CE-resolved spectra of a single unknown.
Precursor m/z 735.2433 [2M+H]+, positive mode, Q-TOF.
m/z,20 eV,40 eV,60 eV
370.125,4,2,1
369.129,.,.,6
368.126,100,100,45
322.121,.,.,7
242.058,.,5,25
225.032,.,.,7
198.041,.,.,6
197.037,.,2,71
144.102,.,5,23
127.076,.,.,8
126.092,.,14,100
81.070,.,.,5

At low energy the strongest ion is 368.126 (C18H23ClNO5+), but at high energy 126.092 (C7H12NO+) outgrows it.
Exercise: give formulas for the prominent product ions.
368.126 C18H23ClNO5+, 242.058 C11H13ClNO3+, 197.037 C10H10ClO2+, 144.102 C7H14NO2+, 126.092 C7H12NO+
Suggest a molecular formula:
C18H22ClNO5
Can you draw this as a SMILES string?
O=C(Cc1cc(Cl)c2c(c1)OCCCO2)NC1CCC(C(=O)O)CC1
